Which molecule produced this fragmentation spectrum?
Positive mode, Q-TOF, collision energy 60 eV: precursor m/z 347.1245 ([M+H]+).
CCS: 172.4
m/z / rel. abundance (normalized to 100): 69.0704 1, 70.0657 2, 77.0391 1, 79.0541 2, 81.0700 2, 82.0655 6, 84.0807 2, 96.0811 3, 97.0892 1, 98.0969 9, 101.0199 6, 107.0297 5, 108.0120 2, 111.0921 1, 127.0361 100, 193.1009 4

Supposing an [M+H]+ ion, M works out to 347.1245 - 1.0073 = 346.1172 Da.
Against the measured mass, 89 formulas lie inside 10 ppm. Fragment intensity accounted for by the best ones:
C15H18ClF3N4 0.0 ppm, 97%
C13H14F4N6O +2.0 ppm, 100%
C10H16ClFN10O -2.6 ppm, 100%
C15H20F2N2O3S +2.8 ppm, 97%
C13H17F3N6S -4.4 ppm, 100%
Fragments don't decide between C15H20F2N2O3S and C13H14F4N6O here. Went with C15H20F2N2O3S (+2.8 ppm, RDBE 6).
Annotated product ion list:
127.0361 C7H5F2+, loss of C8H16N2O3S
107.0297 C7H4F+, loss of C8H17FN2O3S
98.0969 C6H12N+, loss of C9H9F2NO3S
82.0655 C5H8N+, loss of C10H13F2NO3S
Annotation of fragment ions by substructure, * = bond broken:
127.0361 *Cc1cc(F)ccc1F
98.0969 *CC1CCCN(*)C1
82.0655 *C1CCCN(*)C1
Formula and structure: C15H20F2N2O3S; CS(=O)(=O)NCC1CCCN(C(=O)Cc2cc(F)ccc2F)C1
